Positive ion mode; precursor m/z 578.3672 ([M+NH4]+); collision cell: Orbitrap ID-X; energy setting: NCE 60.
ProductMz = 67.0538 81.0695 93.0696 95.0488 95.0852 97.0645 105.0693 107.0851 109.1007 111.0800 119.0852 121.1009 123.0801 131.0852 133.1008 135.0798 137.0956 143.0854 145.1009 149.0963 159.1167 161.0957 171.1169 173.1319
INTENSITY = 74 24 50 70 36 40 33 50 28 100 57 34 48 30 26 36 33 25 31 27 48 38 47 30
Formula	C32H48O8
Class	Lipids and lipid-like molecules > Steroids and steroid derivatives
Groups	ester, ketone, alcohol, steroid-type tetracycle
Name	CUCURBITACIN Q1
Smiles	CC(=O)OC(C)(C)C=CC(=O)C(C)(O)C1C(O)CC2(C)C3CC=C4C(CC(O)C(O)C4(C)C)C3(C)C(=O)CC12C
Main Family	Elaeocarpaceae
